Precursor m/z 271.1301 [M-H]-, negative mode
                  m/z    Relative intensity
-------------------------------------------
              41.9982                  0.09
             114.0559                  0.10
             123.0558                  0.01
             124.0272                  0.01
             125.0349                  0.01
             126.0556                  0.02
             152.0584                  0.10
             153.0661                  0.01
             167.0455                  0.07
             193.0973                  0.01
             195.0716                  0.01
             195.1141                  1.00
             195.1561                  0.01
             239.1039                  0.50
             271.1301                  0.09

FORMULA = C12H20N2O5
DIAGNOSTIC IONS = 41.9982 = cyanate
GROUPS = carboxylic acid; amide; methoxy; carbamate; pyrrolidine
SMILES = COC(=O)NC(C(=O)N1CCCC1C(=O)O)C(C)C
INSTRUMENT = Orbitrap ID-X
COLLISION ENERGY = stepped or merged NCE 15/20/60
